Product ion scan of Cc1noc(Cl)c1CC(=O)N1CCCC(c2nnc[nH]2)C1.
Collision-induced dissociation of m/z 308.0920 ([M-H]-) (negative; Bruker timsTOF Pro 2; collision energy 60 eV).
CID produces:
strong (>30%): 82.0414 [C3H4N3-] 151.1002 [C7H11N4-]
medium (5-30%): 81.0331 [C5H5O-] 94.0403 [C4H4N3-] 107.0498 [C7H7O-] 149.0830 [C7H9N4-]
weak (<5%): 92.0150 [C5H2NO-] 122.0729 [C6H8N3-]
Collision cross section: 166.9
